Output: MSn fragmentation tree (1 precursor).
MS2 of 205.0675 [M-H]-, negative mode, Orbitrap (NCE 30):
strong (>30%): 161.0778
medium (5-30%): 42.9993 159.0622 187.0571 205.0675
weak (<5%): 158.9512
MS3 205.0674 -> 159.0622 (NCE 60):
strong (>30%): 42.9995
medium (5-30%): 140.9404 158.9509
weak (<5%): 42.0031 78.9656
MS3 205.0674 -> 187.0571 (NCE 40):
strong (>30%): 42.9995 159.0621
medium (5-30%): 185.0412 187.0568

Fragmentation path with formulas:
C10H10BO4- -(CH2O2)-> C9H8BO2-
C10H10BO4- -(H2O)-> C10H8BO3-
formula	C10H11BO4
smiles	O=C(O)CCc1cccc2c1B(O)OC2
